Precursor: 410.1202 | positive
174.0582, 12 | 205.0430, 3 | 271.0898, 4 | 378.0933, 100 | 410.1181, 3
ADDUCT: [M+H]+
CANDIDATE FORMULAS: C18H23N3O4S2 (-0.2 ppm), C26H19NO2S (-1.8 ppm), C22H15N7S (+4.8 ppm); 89 CHNOPSFCl formulas within 5 ppm
FORMULA: C18H23N3O4S2
PRECURSOR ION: C18H24N3O4S2+
FRAGMENTS: 378.0933 C17H20N3O3S2+, 271.0898 C15H15N2OS+, 174.0582 C7H12NO2S+
SMILES: S(C)(=O)(=O)N1CCC(CNC(=O)c2csc(-c3ccccc3)n2)(OC)CC1
INSTRUMENT: Orbitrap ID-X
COLLISION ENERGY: NCE 15
